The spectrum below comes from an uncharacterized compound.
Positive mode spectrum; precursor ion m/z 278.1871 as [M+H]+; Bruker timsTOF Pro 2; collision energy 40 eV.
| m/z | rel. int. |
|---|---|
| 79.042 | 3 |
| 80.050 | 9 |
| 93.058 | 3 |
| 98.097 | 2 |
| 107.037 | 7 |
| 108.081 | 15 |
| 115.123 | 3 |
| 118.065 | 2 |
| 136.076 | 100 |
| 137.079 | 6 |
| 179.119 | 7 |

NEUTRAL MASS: 277.1790
FORMULA: C15H23N3O2
SMILES: CCCc1[nH]ccc1C(=O)N1CCNC(=O)C1C(C)C
